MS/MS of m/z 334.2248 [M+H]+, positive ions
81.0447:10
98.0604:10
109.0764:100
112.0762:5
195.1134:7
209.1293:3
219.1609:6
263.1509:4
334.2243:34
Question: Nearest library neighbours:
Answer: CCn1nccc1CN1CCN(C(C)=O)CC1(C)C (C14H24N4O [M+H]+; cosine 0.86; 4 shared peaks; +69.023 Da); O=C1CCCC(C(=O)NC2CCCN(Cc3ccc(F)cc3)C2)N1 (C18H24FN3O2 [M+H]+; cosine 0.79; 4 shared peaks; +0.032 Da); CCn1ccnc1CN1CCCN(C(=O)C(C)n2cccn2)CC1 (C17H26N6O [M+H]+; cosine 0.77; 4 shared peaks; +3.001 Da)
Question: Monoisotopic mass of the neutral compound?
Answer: 333.2165
Question: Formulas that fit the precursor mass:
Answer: C15H32N3O3P (-1.8 ppm), C17H27N5O2 (+3.1 ppm), C16H31NO6 (+7.2 ppm); 12 CHNOPSFCl formulas within 10 ppm
Question: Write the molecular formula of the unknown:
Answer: C17H27N5O2
Question: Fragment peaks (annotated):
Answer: 109.0764 C6H9N2+; 98.0604 C5H8NO+; 81.0447 C4H5N2+
Question: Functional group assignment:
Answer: amide, urea, piperidine, pyrrolidine, pyrazole
Question: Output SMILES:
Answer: O=C(NCCCn1cccn1)C1CCN(C(=O)N2CCCC2)CC1
Question: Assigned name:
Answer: N-[3-(1H-pyrazol-1-yl)propyl]-1-(pyrrolidine-1-carbonyl)piperidine-4-carboxamide
Question: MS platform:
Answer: Bruker timsTOF Pro 2
Question: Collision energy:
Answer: 20/40/60 eV combined
Question: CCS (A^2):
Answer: 176.3
